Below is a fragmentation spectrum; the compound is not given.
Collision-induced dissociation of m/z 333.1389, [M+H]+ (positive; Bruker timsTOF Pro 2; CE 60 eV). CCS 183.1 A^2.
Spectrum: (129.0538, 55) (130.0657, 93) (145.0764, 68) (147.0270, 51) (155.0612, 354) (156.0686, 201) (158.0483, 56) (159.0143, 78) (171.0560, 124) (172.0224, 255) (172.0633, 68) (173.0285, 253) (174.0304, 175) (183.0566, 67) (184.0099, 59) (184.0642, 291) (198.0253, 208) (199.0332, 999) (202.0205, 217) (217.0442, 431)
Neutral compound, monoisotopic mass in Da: 332.1307
State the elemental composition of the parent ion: C16H21N4O2S+
Can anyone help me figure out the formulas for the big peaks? 217.0442 C11H9N2OS+; 202.0205 C10H6N2OS+; 199.0332 C11H7N2S+; 198.0253 C11H6N2S+; 184.0099 C10H4N2S+; 173.0285 C10H7NS+; 172.0224 C10H6NS+; 159.0143 C9H5NS+
Q: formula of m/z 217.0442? C11H9N2OS+
The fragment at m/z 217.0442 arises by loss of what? C5H12N2O
So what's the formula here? C16H20N4O2S
Determine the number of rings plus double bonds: 9
Groups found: amide, urea, pyridine, thiophene
Q: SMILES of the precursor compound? n1cccc(NC(=O)NC(C)C(=O)N(C)C)c1-c1csc(C)c1
Which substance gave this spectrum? (2S)-N,N-dimethyl-2-({[2-(5-methylthiophen-3-yl)pyridin-3-yl]carbamoyl}amino)propanamide
